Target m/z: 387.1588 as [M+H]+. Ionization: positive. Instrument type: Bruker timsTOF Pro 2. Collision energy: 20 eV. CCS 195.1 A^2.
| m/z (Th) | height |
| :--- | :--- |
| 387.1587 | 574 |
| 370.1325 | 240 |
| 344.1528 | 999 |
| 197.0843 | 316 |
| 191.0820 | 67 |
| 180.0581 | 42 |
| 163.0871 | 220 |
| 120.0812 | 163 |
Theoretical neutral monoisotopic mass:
386.1510
Deduce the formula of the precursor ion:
C20H24ClN4O2+
Major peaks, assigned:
370.1325 C20H21ClN3O2+, 344.1528 C19H23ClN3O+, 197.0843 C10H14ClN2+, 163.0871 C9H11N2O+, 120.0812 C8H10N+
State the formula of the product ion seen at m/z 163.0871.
C9H11N2O+
Which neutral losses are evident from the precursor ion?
H3N (ammonia) to 370.1325, CHNO (isocyanic acid) to 344.1528
Substructure-indicative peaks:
120.0812 = phenylalanine immonium
Formula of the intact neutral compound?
C20H23ClN4O2
From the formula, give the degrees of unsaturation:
11
Substructure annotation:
amide, aniline nitrogen, urea, benzene ring, pyrrolidine, aryl chloride
Structure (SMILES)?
c1cccc(CC(NC(N)=O)C(=O)NC2CCN(c3ccc(Cl)cc3)C2)c1
Common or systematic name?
2-(carbamoylamino)-N-[1-(4-chlorophenyl)pyrrolidin-3-yl]-3-phenylpropanamide
